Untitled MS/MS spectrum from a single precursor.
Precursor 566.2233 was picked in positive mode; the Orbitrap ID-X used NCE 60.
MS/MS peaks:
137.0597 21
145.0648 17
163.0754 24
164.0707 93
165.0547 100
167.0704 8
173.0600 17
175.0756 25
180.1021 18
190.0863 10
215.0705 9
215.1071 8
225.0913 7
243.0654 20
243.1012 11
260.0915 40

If [M+H]+ is correct, the neutral compound is 566.2233 - 1.0073 = 565.2160 Da.
The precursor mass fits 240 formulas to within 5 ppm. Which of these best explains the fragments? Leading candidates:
C23H31F4N5O7 +0.1 ppm, 100%
C27H35NO12 +0.2 ppm, 100%
C22H32N9O7P -0.4 ppm, 100%
C23H32ClN9O6 -0.7 ppm, 100%
Fragment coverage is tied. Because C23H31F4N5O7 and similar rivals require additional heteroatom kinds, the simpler C27H35NO12 is chosen (+0.2 ppm; RDBE 11).
Reading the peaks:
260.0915 C14H14NO4+, loss of C13H22O8
175.0756 C11H11O2+, loss of C16H25NO10
165.0547 C9H9O3+, loss of C18H27NO9
164.0707 C9H10NO2+, loss of C18H26O10
163.0754 C10H11O2+, loss of C17H25NO10
Which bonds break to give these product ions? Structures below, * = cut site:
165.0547 *C1OC=C(C(=O)OC)C(*)C1C=C
164.0707 *C1c2cc(O)c(O)cc2CCN1*
Where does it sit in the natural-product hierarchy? Alkaloids; Tyrosine alkaloids; Terpenoid tetrahydroisoquinoline alkaloids
This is Ipecoside (C27H35NO12): C=CC1C(OC2OC(CO)C(O)C(O)C2O)OC=C(C(=O)OC)C1CC1c2cc(O)c(O)cc2CCN1C(C)=O
